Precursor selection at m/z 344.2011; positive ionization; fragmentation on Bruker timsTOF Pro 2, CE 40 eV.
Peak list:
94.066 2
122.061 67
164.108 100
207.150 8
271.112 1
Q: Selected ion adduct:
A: [M+H]+
Q: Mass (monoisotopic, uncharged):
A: 343.1930
Q: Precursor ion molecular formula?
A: C16H30N3O3S+
Q: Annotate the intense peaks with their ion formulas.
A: 207.150 C12H19N2O+; 164.108 C10H14NO+; 122.061 C7H8NO+
Q: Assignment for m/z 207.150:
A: C12H19N2O+
Q: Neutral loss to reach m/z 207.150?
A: C4H11NO2S
Q: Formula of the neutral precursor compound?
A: C16H29N3O3S
Q: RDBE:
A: 4
Q: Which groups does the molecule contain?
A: amide; sulfonamide
Q: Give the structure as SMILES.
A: CCN(CC)S(=O)(=O)CCNC(=O)c1cc(C)n(C(C)C)c1C
